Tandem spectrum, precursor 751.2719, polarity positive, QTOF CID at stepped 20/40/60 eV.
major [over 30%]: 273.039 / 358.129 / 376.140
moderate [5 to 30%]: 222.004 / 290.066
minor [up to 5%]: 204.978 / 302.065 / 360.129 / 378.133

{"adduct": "[2M+H]+", "formula": "C17H23F2NO4S"}
